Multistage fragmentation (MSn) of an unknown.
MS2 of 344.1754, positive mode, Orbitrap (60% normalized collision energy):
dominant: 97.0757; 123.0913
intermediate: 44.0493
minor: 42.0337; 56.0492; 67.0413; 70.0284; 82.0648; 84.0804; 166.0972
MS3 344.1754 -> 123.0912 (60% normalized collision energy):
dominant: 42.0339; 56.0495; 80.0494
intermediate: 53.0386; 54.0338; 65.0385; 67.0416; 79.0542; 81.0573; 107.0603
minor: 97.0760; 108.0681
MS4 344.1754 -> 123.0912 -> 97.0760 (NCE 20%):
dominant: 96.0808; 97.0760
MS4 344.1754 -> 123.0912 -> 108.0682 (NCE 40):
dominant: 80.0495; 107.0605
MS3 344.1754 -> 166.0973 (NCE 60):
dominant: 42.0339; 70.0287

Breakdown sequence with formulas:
C14H26N5O3S+ -(C7H15N3O3S)-> C7H11N2+ -(C2H2)-> C5H9N2+
C14H26N5O3S+ -(C7H15N3O3S)-> C7H11N2+ -(CH3)-> C6H8N2+
C14H26N5O3S+ -(C6H14N2O2S)-> C8H12N3O+
{"adduct": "[M+H]+", "formula": "C14H25N5O3S", "smiles": "Cc1c(C(C)NC(=O)NC2CCN(S(C)(=O)=O)CC2)cnn1C"}
